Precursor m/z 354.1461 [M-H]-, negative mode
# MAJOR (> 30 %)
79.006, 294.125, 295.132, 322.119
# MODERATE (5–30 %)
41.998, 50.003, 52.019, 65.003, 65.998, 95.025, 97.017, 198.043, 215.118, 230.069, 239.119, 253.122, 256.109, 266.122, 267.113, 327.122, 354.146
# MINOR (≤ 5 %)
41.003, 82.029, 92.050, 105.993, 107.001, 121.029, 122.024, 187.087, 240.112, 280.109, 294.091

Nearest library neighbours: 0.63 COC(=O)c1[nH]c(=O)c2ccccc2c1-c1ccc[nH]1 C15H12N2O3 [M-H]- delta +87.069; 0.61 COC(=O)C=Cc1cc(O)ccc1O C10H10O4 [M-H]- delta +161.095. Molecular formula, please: C19H21N3O4. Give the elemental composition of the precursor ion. C19H20N3O4-. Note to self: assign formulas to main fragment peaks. 322.119 C18H16N3O3-; 294.125 C17H16N3O2-; 79.006 C4HNO-. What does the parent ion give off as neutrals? CH4O (methanol) to 322.119. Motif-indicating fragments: 41.998 = cyanate. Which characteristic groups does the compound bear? ester; amide; methoxy; benzene ring; pyrrolidine; pyrazole. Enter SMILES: COC(=O)Cc1cc(=O)n(-c2ccc(C(=O)N3C4CCC3CC4)cc2)[nH]1. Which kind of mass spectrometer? Orbitrap ID-X. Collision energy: 60% (normalized).
